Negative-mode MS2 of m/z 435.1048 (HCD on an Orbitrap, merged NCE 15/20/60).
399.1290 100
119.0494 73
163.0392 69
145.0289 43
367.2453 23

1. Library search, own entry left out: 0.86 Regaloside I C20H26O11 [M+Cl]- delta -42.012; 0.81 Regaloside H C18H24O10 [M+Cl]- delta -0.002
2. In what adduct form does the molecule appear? [M+Cl]-
3. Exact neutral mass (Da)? 400.1369
4. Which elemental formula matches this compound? C18H24O10
5. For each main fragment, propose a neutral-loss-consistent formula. 399.1290 C18H23O10-, 163.0392 C9H7O3-, 119.0494 C8H7O-
6. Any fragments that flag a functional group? 163.0392 = coumarate
7. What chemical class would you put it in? Lipids and lipid-like molecules > Glycerolipids
8. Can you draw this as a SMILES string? O=C(C=Cc1ccc(O)cc1)OCC(O)COC1OC(CO)C(O)C(O)C1O
9. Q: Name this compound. Regaloside A
10. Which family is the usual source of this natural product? Liliaceae
